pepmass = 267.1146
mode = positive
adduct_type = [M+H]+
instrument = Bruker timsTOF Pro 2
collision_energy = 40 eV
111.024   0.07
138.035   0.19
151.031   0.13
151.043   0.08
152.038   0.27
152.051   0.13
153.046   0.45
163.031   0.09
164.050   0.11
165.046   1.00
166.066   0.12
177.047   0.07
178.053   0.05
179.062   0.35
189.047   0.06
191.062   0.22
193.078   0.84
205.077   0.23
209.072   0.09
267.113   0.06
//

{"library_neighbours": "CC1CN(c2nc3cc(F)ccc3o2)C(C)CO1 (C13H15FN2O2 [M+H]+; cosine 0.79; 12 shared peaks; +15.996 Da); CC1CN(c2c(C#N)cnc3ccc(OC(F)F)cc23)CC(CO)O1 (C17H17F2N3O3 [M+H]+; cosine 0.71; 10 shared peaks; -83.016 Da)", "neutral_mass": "266.1067", "formula": "C13H15FN2O3", "precursor_ion": "C13H16FN2O3+", "rdbe": "7", "smiles": "CC1CN(c2nc3c(F)cccc3o2)CC(CO)O1"}
